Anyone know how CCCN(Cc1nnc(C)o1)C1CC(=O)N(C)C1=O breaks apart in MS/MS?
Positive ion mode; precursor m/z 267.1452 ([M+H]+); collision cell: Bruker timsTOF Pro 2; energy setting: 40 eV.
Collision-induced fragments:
84.045,12 [C4H6NO+]
99.056,60 [C4H7N2O+]
112.040,100 [C5H6NO2+]
113.072,6 [C5H9N2O+]
141.066,76 [C6H9N2O2+]
155.082,20 [C7H11N2O2+]
183.113,33 [C9H15N2O2+]
